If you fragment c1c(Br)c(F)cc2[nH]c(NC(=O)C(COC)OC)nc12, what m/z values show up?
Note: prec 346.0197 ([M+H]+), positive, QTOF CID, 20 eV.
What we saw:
[346.0203, 100] = C12H14BrFN3O3+ / [255.9522, 96] = C8H4BrFN3O+ / [285.9989, 58] = C10H10BrFN3O+ / [313.9941, 17] = C11H10BrFN3O2+ / [253.9734, 12] = C9H6BrFN3+ / [229.9734, 10] = C7H6BrFN3+ / [89.0606, 3] = C4H9O2+
Collision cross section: 171.3
